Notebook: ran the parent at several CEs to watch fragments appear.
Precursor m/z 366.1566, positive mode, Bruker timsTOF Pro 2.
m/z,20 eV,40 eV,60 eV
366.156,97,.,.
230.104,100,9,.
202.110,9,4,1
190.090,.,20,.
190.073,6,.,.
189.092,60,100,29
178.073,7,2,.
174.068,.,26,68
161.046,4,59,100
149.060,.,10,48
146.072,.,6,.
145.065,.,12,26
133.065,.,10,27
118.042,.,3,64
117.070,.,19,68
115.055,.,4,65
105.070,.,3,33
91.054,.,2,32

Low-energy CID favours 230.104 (C11H12N5O+), whereas high-energy CID favours 161.046 (C7H5N4O+).
1. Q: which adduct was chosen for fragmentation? [M+H]+
2. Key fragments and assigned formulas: 230.104 C11H12N5O+, 189.092 C12H13O2+, 161.046 C7H5N4O+, 149.060 C9H9O2+, 145.065 C10H9O+, 133.065 C9H9O+, 118.042 C6H4N3+, 117.070 C9H9+
3. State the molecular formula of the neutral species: C19H19N5O3
4. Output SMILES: Cc1ccnc2nc(C(=O)N3CCCC3c3ccc4c(c3)OCCO4)nn12
